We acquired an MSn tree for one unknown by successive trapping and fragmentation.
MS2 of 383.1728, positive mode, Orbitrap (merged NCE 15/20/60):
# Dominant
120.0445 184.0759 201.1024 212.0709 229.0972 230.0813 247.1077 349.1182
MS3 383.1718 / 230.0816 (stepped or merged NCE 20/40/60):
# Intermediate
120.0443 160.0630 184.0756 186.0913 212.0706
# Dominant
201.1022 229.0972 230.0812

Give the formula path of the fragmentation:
C20H23N4O4+, minus C7H11N3O gives C13H12NO3+
Adduct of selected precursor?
[M+H]+
Formula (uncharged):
C20H22N4O4
Structure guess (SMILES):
NC(=O)c1ccccc1NC(=O)CCCCC(=O)Nc1ccccc1C(N)=O
